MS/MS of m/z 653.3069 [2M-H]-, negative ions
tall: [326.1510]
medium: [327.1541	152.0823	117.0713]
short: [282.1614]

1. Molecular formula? C18H21N3O3
2. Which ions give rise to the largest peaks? 326.1510 C18H20N3O3-; 152.0823 C7H10N3O-; 117.0713 C9H9-
3. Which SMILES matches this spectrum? Cc1nn(C)c(C)c1C(=O)N1CC(C(=O)O)C(c2ccccc2)C1
4. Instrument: Bruker timsTOF Pro 2
5. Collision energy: 40 eV
6. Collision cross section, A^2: 253.6
